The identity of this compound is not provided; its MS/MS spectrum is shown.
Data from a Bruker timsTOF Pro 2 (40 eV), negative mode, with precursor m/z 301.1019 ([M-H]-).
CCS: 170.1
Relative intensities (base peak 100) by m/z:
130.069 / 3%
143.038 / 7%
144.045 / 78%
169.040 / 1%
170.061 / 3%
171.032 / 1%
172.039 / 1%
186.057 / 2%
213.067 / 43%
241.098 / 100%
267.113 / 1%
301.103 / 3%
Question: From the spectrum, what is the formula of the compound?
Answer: C16H18N2O2S
Question: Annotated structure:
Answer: CC1(C)CN(C(=O)c2c[nH]c3ccccc3c2=O)CCS1
